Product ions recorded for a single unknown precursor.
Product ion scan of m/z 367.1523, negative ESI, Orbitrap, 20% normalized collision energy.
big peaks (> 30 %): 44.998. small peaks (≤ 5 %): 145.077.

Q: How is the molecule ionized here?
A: [M+HCOO]-
Q: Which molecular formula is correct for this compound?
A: C17H18N6O
Q: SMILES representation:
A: O=C(NCCc1ccncc1)NCc1cn(-c2ccccc2)nn1
